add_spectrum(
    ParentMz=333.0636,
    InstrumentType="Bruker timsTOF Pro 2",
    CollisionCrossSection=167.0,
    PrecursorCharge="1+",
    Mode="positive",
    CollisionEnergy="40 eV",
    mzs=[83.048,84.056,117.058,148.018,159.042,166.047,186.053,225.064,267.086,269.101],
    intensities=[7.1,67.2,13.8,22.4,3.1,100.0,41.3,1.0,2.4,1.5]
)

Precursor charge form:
[M+H]+
Which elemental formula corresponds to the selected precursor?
C12H12F3N4O2S+
What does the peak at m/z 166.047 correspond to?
C9H6F2N+
Seeing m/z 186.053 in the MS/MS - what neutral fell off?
C3H5N3O2S
Elemental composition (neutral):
C12H11F3N4O2S
What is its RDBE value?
8
Which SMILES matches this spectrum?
Cn1nncc1S(=O)(=O)N1CCc2c1cccc2C(F)(F)F
Give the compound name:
1-[(1-methyl-1H-1,2,3-triazol-5-yl)sulfonyl]-4-(trifluoromethyl)-2,3-dihydro-1H-indole
